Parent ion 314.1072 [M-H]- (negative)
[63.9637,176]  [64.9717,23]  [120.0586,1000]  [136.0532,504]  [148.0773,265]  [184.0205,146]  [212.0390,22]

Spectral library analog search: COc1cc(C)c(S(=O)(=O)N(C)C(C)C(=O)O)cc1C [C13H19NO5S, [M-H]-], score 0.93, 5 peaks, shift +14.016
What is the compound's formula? C14H21NO5S
Assign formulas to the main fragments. 120.0586 C8H8O-; 63.9637 O2S-
Functional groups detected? carboxylic acid; methoxy; sulfonamide; benzene ring
Structure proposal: CCN(C(C)C(=O)O)S(=O)(=O)c1cc(C)c(OC)c(C)c1
Which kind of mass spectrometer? Bruker timsTOF Pro 2
Energy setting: 60 eV
Collision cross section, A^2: 172.9
